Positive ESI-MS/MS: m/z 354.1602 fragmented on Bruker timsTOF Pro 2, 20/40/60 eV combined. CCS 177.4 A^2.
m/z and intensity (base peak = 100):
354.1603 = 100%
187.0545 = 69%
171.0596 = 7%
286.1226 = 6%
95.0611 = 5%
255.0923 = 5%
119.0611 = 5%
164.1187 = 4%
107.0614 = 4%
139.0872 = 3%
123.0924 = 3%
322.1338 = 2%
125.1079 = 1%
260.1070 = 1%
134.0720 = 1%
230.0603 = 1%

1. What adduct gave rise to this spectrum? [M+H]+
2. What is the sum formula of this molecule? C15H23N5O3S
3. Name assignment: 1-ethyl-4-{[(4R)-2-(1H-imidazol-2-yl)-4-methoxypyrrolidin-1-yl]sulfonyl}-3,5-dimethyl-1H-pyrazole
4. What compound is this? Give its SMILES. CCn1nc(C)c(S(=O)(=O)N2CC(OC)CC2c2ncc[nH]2)c1C
